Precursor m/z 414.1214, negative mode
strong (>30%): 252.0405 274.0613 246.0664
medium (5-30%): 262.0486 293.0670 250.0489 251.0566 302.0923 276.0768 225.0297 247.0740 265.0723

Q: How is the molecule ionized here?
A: [M+Cl]-
Q: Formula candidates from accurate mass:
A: C21H21N3O4 (-3.2 ppm), C17H17N9O2 (+3.9 ppm), C10H26FN5O7S (-4.5 ppm); 50 CHNOPSFCl formulas within 5 ppm
Q: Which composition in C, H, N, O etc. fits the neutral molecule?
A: C21H21N3O4
Q: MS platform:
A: Orbitrap ID-X
Q: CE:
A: NCE 60%
